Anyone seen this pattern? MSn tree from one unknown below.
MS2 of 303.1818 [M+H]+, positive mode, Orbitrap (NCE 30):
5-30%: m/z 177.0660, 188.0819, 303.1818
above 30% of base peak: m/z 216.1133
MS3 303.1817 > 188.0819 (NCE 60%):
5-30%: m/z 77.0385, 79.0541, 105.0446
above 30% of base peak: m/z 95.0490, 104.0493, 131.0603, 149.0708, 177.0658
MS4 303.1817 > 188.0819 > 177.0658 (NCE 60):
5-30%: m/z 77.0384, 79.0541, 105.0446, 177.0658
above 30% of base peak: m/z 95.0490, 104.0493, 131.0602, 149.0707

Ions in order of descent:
C16H23N4O2+ -(C6H13NO)-> C10H10N3O+
Question: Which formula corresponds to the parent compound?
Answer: C16H22N4O2
Question: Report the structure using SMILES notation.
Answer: Cc1ccn2cc(C(=O)NCCCN3CCOCC3)nc2c1
